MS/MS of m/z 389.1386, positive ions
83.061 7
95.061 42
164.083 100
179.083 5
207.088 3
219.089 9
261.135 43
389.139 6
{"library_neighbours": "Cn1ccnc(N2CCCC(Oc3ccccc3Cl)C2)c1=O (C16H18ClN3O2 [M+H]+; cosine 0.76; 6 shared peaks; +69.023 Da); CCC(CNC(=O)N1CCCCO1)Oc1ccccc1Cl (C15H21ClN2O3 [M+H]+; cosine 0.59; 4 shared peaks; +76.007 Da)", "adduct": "[M+H]+", "neutral_mass": "388.1302", "formula": "C19H21ClN4O3", "groups": "amide, benzene ring, pyrazole, aryl chloride", "smiles": "CCC(CNC(=O)c1cc(Cn2cc(C)cn2)on1)Oc1ccccc1Cl", "instrument": "Bruker timsTOF Pro 2", "collision_energy": "20/40/60 eV combined", "ccs": "196.4"}
